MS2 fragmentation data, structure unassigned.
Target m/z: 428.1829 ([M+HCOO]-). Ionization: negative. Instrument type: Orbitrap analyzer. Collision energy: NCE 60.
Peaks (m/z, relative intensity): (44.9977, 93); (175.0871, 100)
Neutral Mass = 383.1845
Precursor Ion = C22H26N3O6-
Fragments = 175.0871 C10H11N2O-
Formula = C21H25N3O4
Rdbe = 11
Groups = amide, lactam, alcohol, methoxy, aniline nitrogen, benzene ring
Smiles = c12ccc(C(=O)N(CCO)Cc3ccccc3OC)cc1NC(=O)C(C)N2C
